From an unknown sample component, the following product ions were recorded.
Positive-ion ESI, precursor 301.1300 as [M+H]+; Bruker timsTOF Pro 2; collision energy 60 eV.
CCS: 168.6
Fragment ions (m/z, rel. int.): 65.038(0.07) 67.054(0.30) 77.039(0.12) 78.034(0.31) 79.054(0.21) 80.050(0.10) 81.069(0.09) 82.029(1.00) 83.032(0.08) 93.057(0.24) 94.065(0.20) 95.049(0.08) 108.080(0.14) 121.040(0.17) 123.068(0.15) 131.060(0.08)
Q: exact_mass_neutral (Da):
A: 300.1222
Q: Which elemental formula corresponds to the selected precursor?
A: C15H17N4O3+
Q: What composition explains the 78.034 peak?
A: C5H4N+
Q: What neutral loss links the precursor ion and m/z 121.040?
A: C9H12N2O2
Q: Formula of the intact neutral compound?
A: C15H16N4O3
Q: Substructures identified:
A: amide, pyridine, pyrrolidine
Q: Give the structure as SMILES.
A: o1nc(C)cc1C1CCCN1C(=O)c1ccc(C(N)=O)nc1
